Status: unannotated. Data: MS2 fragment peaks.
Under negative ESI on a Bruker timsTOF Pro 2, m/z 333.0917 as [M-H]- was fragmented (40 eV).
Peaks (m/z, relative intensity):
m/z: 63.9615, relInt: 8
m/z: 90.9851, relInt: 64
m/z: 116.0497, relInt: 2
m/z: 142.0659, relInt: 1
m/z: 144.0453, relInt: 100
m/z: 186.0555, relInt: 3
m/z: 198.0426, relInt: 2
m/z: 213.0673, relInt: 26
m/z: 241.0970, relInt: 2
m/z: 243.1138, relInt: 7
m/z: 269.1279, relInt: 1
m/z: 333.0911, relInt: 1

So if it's [M-H]-, the molecule itself is 333.0917 + 1.0073 = 334.0990 Da.
Taking C16H18N2O4S from the 85 candidates at 10 ppm (+0.7 ppm error, RDBE 9).
Fragment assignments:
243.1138 C14H15N2O2-, loss of C2H2O2S
213.0673 C12H9N2O2-, loss of C4H8O2S
144.0453 C9H6NO-, loss of C7H11NO3S
90.9851 C2H3O2S-, loss of C14H14N2O2
63.9615 O2S-, loss of C16H17N2O2
Substructures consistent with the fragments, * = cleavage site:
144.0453 *c1cccc2ccc(O)nc12
Formula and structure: C16H18N2O4S; S1(=O)(=O)CCN(C(=O)c2cccc3ccc(O)nc23)CC(C)C1
